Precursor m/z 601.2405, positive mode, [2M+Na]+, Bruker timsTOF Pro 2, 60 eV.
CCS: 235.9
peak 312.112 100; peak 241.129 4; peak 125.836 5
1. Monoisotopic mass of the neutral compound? 289.1249
2. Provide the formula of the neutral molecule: C15H19N3OS
